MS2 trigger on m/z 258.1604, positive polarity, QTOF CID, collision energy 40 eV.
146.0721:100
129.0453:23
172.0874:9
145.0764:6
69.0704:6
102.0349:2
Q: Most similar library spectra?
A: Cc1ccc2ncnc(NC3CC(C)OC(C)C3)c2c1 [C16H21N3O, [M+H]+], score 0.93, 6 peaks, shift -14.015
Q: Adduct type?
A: [M+H]+
Q: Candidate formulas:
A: C7H21ClFN7 (+0.1 ppm), C15H19N3O (+1.2 ppm), C14H24ClNO (-5.9 ppm), C9H21F2N3O3 (-7.7 ppm); 8 CHNOPSFCl formulas within 10 ppm
Q: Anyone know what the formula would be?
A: C15H19N3O
Q: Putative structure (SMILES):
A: c1cccc2ncnc(NC3CC(C)OC(C)C3)c12
Q: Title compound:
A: N-(2,6-dimethyloxan-4-yl)quinazolin-4-amine
